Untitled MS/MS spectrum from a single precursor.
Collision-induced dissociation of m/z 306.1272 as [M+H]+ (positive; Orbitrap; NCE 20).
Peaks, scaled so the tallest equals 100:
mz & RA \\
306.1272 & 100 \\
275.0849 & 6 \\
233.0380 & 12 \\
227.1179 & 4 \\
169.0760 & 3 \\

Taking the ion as [M+H]+, the neutral mass is 306.1272 - 1.0073 = 305.1199 Da.
Of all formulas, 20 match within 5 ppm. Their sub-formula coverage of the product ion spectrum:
C15H19N3O2S +0.4 ppm, 100%
C13H13F2N7 -0.4 ppm, 85%
C7H21ClFN7OS -0.5 ppm, 88%
With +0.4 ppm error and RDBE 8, C15H19N3O2S fits the fragments better than the alternatives.
Fragment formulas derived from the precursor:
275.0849 C14H15N2O2S+, loss of methylamine (CH5N)
233.0380 C11H9N2O2S+, loss of C4H11N
169.0760 C11H9N2+, loss of C4H11NO2S
Structural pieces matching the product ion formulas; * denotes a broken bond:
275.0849 *S(=O)(=O)c1cccnc1Nc1cccc(C(C)C)c1
233.0380 *c1cccc(Nc2ncccc2S(*)(=O)=O)c1
169.0760 *c1cccc(Nc2ncccc2*)c1
The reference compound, CNS(=O)(=O)c1cccnc1Nc1cccc(C(C)C)c1, has the formula C15H19N3O2S.
